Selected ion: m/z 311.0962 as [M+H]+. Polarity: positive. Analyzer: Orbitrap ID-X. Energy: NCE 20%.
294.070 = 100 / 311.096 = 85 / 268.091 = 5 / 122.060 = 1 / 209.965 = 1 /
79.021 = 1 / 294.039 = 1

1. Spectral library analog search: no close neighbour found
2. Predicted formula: C16H14N4OS
3. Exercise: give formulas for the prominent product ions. 294.070 C16H12N3OS+; 268.091 C15H14N3S+
4. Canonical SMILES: NC(=O)c1sc2nc3c(c(-c4cccnc4)c2c1N)CCC3
